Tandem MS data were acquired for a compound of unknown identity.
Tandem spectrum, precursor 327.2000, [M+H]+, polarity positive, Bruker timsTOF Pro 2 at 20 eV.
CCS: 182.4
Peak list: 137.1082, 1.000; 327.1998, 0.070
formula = C16H24F2N4O
groups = urea, imidazole
smiles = Cn1ccnc1C1N(C(=O)NC2CCC(F)(F)CC2)CC1(C)C
name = N-(4,4-difluorocyclohexyl)-3,3-dimethyl-2-(1-methyl-1H-imidazol-2-yl)azetidine-1-carboxamide
